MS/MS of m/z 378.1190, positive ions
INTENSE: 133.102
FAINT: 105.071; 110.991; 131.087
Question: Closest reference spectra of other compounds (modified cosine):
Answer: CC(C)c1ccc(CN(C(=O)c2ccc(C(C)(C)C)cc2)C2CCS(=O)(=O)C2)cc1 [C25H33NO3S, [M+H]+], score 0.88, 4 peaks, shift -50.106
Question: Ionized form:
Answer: [M+H]+
Question: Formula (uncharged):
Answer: C19H23NO3S2
Question: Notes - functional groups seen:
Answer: amide; sulfone; benzene ring; thiophene
Question: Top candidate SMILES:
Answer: CC(C)c1ccc(CN(C(=O)c2cccs2)C2CCS(=O)(=O)C2)cc1
Question: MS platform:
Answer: Bruker timsTOF Pro 2
Question: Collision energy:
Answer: 20 eV
Question: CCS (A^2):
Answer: 202.3
